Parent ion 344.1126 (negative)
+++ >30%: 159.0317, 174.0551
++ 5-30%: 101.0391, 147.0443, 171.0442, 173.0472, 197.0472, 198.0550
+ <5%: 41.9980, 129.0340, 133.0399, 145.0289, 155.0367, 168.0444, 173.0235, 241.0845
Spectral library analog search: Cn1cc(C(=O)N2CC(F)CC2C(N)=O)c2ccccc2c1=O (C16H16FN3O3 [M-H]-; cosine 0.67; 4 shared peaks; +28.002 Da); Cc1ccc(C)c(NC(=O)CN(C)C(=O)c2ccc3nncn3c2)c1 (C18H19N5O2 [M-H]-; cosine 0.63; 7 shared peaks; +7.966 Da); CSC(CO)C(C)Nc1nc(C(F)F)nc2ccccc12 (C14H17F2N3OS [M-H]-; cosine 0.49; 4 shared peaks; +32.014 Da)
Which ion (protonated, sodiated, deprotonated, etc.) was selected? [M-H]-
Possible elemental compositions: C10H22F2N5O2PS (-0.3 ppm), C13H23Cl2F2N3O (+3.6 ppm), C18H19NO6 (-3.9 ppm), C14H15F4N5O (-4.0 ppm); 33 CHNOPSFCl formulas within 5 ppm
Formula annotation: C18H19NO6
Fragmentation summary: 198.0550 C12H8NO2-; 174.0551 C10H8NO2-; 171.0442 C11H7O2-; 159.0317 C9H5NO2-; 147.0443 C9H7O2-
2D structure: c12ccccc1C(=O)C1(O)C(C(=O)OCC3CCCO3)=C(C)NC21O
Which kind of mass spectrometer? Orbitrap ID-X
Which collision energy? NCE 60
